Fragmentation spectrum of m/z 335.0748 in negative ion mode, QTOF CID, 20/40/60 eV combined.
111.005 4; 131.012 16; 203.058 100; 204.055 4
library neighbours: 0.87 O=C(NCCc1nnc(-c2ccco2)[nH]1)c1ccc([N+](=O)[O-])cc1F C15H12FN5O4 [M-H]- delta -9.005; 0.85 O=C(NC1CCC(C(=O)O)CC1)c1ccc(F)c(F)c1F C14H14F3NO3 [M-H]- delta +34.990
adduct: [M-H]-
neutral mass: 336.0834
candidate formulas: C12H24Cl2FO3P (-1.0 ppm), C15H23Cl2O2P (+2.4 ppm), C15H11F3N4O2 (-4.0 ppm), C12H12F4N4O3 (-7.4 ppm), C16H12N6OS (+8.2 ppm); 100 CHNOPSFCl formulas within 10 ppm
formula: C15H11F3N4O2
precursor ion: C15H10F3N4O2-
fragments: 203.058 C9H7N4O2-, 131.012 C6H2F3-, 111.005 C6HF2-
smiles: O=C(NCCc1nnc(-c2ccco2)[nH]1)c1c(F)ccc(F)c1F
name: 2,3,6-trifluoro-N-{2-[5-(furan-2-yl)-4H-1,2,4-triazol-3-yl]ethyl}benzamide
